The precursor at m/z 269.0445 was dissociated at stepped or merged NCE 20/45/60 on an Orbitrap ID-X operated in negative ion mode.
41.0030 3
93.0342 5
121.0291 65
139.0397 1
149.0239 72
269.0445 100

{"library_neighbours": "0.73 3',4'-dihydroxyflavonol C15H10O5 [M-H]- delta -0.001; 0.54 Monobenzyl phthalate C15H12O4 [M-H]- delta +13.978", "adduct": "[M-H]-", "formula": "C15H10O5", "precursor_ion": "C15H9O5-", "smiles": "O=c1cc(-c2ccc(O)c(O)c2O)oc2ccccc12", "name": "2-D08"}
